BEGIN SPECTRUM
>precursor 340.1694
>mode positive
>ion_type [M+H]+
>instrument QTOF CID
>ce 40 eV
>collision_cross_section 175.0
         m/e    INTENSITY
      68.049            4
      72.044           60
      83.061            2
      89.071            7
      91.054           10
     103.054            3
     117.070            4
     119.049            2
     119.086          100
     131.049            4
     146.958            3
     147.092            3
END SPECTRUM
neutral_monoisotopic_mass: 339.1617
Peak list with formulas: 119.086 C9H11+; 89.071 C3H9N2O+; 72.044 C3H6NO+
Formula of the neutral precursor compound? C16H25N3O3S
Which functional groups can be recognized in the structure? sulfonamide; urea; benzene ring; piperazine
Structure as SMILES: Cc1cc(C)c(S(=O)(=O)N2CCN(C(=O)N(C)C)CC2)c(C)c1
